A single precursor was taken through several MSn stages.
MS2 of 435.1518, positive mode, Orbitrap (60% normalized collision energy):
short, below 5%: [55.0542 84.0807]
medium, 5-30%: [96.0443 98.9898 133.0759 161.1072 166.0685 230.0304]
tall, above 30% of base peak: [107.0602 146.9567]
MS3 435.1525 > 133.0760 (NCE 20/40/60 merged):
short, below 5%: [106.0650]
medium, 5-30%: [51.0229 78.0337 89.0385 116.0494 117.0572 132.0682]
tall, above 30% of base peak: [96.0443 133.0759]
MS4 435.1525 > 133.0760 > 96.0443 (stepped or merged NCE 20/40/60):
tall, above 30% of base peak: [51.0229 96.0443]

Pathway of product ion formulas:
C20H27N4O3S2+ -(C12H18N2O3S2)-> C8H9N2+
adduct	[M+H]+
formula	C20H26N4O3S2
smiles	O=C(NC1CCN(c2ccccn2)CC1)C1CCCCN1S(=O)(=O)c1cccs1
